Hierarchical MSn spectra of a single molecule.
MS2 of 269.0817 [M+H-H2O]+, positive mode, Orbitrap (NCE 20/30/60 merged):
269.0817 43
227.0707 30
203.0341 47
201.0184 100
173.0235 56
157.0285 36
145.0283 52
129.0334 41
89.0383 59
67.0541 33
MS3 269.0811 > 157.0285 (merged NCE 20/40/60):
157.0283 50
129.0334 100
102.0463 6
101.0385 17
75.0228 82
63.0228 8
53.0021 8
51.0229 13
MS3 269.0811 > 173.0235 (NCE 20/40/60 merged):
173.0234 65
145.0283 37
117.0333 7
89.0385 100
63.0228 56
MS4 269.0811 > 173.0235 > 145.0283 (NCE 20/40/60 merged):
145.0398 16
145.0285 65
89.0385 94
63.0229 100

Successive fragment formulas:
C16H13O4+ -(C6H8O2)-> C10H5O2+
C16H13O4+ -(C6H8O)-> C10H5O3+ -(CO)-> C9H5O2+
Assigned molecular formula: C16H14O5. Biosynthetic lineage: Shikimates and Phenylpropanoids; Coumarins. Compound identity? Heraclenin. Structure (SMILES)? CC1(C)OC1COc1c2occc2cc2ccc(=O)oc12. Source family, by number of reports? Apiaceae.
